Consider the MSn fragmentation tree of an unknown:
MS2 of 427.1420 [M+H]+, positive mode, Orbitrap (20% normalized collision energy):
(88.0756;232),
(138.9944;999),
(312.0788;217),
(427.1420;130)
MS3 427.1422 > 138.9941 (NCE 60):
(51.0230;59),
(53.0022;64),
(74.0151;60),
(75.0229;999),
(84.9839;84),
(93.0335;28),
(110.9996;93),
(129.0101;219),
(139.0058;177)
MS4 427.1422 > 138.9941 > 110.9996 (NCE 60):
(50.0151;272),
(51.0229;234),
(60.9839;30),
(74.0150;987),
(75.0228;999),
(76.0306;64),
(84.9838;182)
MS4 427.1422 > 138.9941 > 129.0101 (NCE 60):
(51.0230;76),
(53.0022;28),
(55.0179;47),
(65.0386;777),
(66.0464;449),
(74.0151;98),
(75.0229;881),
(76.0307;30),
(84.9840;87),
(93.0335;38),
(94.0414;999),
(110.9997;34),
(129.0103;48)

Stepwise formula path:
C23H24ClN2O4+ -(C16H20N2O3)-> C7H4ClO+ -(CO)-> C6H4Cl+
Molecular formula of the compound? C23H23ClN2O4. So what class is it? Benzoylindoles. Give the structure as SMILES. C1COCCN1C(=O)Cc1c(C)n(C(=O)c2ccc(Cl)cc2)c2ccc(OC)cc12.
